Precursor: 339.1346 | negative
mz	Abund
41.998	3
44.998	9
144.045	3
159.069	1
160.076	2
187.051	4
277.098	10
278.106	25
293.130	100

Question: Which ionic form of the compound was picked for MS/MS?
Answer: [M+HCOO]-
Question: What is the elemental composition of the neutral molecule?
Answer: C18H18N2O2
Question: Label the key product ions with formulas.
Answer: 293.130 C18H17N2O2-, 278.106 C17H14N2O2-, 277.098 C17H13N2O2-
Question: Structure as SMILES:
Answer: CC1(C)C(=O)Nc2cc(C(=O)NCc3ccccc3)ccc21
Question: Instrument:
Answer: Orbitrap ID-X
Question: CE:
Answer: NCE 15/20/60 merged
